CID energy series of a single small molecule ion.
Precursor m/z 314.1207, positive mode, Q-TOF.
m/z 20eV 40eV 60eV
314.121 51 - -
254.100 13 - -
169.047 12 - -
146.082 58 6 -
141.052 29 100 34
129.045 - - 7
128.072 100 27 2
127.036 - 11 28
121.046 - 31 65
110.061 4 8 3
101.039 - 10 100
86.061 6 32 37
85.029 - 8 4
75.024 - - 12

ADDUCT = [M+H]+
FRAGMENTS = 254.100 C13H14F2NO2+; 169.047 C9H7F2O+; 146.082 C6H12NO3+; 141.052 C8H7F2+; 128.072 C6H10NO2+; 127.036 C7H5F2+; 86.061 C4H8NO+
FORMULA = C15H17F2NO4
SMILES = c1cc(F)c(CCC(=O)N2CCOC(CC(=O)O)C2)cc1F
